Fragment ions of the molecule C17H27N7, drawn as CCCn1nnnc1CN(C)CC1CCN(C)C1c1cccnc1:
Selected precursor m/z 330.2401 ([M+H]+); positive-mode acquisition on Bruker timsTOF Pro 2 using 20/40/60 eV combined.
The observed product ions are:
92.0492 4 C6H6N+
94.0649 5 C6H8N+
97.0759 16
117.0582 3 C8H7N+
130.0659 4 C9H8N+
132.0809 5 C9H10N+
135.0918 4 C8H11N2+
168.1248 25 C7H14N5+
173.1078 29 C11H13N2+
175.1230 9 C11H15N2+
218.1663 17 C13H20N3+
330.2400 100 C17H28N7+
Collision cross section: 180.5
